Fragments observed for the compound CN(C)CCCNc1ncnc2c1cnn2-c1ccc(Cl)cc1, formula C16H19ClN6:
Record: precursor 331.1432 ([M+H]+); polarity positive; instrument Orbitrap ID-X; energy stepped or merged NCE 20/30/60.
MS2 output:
mz,intensity,formula
58.0651,27,C3H8N+
222.0775,64,C12H8N5+
223.0853,36,C12H9N5+
231.0433,56,C11H8ClN4+
245.0463,26,C11H8ClN5+
258.0540,312,C12H9ClN5+
286.0854,999,C14H13ClN5+
331.1426,276,C16H20ClN6+
